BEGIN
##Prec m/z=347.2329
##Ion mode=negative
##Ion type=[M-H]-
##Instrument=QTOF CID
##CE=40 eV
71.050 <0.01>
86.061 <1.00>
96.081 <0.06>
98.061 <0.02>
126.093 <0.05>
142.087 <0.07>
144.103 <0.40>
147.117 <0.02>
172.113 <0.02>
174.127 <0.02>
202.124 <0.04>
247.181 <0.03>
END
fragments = 202.124 C13H16NO-, 144.103 C7H14NO2-, 142.087 C7H12NO2-, 126.093 C7H12NO-, 96.081 C6H10N-, 86.061 C4H8NO-
formula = C20H32N2O3
groups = alcohol; urea; benzene ring
smiles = CCC(C)(C)c1ccc(CNC(=O)N(C)CC2(O)CCOCC2)cc1
name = 1-[(4-hydroxyoxan-4-yl)methyl]-1-methyl-3-{[4-(2-methylbutan-2-yl)phenyl]methyl}urea
